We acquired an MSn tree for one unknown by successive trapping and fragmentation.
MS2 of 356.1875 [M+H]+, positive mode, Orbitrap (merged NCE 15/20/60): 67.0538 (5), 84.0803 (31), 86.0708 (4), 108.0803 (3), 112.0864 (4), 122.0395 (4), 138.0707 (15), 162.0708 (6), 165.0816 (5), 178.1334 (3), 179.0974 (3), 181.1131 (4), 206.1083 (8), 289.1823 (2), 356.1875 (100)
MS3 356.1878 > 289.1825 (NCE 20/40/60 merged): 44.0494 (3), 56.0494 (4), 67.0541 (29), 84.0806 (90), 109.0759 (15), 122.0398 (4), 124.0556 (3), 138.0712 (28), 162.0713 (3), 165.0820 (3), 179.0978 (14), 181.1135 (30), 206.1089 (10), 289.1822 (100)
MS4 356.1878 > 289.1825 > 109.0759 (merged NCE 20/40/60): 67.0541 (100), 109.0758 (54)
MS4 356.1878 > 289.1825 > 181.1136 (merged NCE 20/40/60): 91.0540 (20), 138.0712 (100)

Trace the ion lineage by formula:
C19H23FN5O+ -(C3HNO)-> C16H22FN4+ -(C10H13FN2)-> C6H9N2+
C19H23FN5O+ -(C3HNO)-> C16H22FN4+ -(C6H8N2)-> C10H14FN2+
Formula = C19H22FN5O
Smiles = N#CC1C(=O)NC(N2CCN(c3ccccc3F)CC2)=NC12CCCC2
